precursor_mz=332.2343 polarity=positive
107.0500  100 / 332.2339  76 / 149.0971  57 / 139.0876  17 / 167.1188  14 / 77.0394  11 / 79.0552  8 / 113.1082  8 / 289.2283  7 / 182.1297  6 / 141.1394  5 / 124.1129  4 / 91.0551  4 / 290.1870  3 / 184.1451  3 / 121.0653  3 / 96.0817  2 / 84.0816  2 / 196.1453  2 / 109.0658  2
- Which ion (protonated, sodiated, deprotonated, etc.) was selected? [M+H]+
- Chemical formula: C19H29N3O2
- Major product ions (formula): 182.1297 C9H16N3O+, 167.1188 C9H15N2O+, 149.0971 C10H13O+, 139.0876 C7H11N2O+, 113.1082 C6H13N2+, 107.0500 C7H7O+, 79.0552 C6H7+, 77.0394 C6H5+
- Calc. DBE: 7
- Which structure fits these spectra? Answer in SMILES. CC(C)Oc1ccccc1CNC(=O)N1CCC(N2CCCC2)C1
- MS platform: Bruker timsTOF Pro 2
- Collision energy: 20/40/60 eV combined
- Collision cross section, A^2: 176.3
